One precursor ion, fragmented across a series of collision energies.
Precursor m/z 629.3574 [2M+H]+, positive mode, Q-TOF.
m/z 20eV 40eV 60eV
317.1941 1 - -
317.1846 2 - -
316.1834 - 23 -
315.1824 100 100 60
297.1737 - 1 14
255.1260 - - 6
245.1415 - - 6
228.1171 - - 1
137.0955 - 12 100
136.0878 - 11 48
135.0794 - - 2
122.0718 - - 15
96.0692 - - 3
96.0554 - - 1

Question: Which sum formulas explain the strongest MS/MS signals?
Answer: 315.1824 C17H23N4O2+; 297.1737 C17H21N4O+; 136.0878 C7H10N3+; 122.0718 C6H8N3+
Question: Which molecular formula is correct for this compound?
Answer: C17H22N4O2
Question: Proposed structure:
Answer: CC(C)C(=O)Nc1ccc(OCc2nnc(C3CC3)n2C)cc1
Question: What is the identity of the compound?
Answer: N-{4-[(5-cyclopropyl-4-methyl-4H-1,2,4-triazol-3-yl)methoxy]phenyl}-2-methylpropanamide
